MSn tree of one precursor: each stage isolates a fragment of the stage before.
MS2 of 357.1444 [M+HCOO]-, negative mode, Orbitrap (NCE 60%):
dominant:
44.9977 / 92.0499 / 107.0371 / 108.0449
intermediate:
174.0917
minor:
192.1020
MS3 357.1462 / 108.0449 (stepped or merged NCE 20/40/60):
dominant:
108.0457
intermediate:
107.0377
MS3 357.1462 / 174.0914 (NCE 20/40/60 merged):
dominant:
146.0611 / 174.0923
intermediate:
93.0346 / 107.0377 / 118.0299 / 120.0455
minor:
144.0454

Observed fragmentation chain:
C19H21N2O5-, minus C13H15NO4 gives C6H6NO-
C19H21N2O5-, minus C8H9NO4 gives C11H12NO-
1. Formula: C18H20N2O3
2. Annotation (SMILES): O=C(Nc1ccccc1)Nc1ccccc1OCC1CCCO1
3. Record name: N-phenyl-N'-[2-(tetrahydro-2-furanylmethoxy)phenyl]urea
